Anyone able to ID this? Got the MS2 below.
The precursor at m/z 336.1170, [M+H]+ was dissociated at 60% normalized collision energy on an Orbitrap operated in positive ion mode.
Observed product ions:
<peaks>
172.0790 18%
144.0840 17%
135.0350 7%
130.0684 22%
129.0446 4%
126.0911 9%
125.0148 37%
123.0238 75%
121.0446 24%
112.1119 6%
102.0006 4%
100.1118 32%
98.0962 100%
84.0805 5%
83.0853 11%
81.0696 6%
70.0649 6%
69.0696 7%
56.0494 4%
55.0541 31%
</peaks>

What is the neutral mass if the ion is [M+H]+? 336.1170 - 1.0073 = 335.1097 Da.
formula_candidates=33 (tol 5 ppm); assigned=C16H18FN3O2S; error=-1.9 ppm; rdbe=9
Interpreting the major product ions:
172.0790 C8H14NOS+, loss of C8H5FN2O
130.0684 C6H12NS+, loss of C10H7FN2O2
100.1118 C6H14N+, loss of C10H5FN2O2S
98.0962 C6H12N+, loss of C10H7FN2O2S
55.0541 C4H7+, loss of C12H12FN3O2S
Interpreted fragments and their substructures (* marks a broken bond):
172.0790 *SCC(=O)N1CCCCC1C
100.1118 *N1CCCCC1C
98.0962 *N1CCCCC1C
We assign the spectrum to 2-{[5-(4-fluorophenyl)-1,3,4-oxadiazol-2-yl]sulfanyl}-1-(2-methylpiperidin-1-yl)ethan-1-one, formula C16H18FN3O2S, SMILES CC1CCCCN1C(=O)CSc1nnc(-c2ccc(F)cc2)o1.
